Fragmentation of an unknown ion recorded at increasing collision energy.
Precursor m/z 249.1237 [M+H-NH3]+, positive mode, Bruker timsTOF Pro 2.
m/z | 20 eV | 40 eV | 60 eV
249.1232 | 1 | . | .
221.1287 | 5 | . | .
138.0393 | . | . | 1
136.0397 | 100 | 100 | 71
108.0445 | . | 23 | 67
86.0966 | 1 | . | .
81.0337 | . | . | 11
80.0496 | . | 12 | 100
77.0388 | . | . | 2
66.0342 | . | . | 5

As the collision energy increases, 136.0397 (C7H6NO2+) gives way to 80.0496 (C5H6N+) as the dominant ion.
Assign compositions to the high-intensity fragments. 136.0397 C7H6NO2+, 108.0445 C6H6NO+, 81.0337 C5H5O+, 80.0496 C5H6N+
From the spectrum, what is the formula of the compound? C13H19N3O3
Structure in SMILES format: Cc1ccc(C(=O)N(CCCC)CC(N)=O)c(=O)[nH]1
Name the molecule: 2-[N-butyl-1-(6-methyl-2-oxo-1,2-dihydropyridin-3-yl)formamido]acetamide
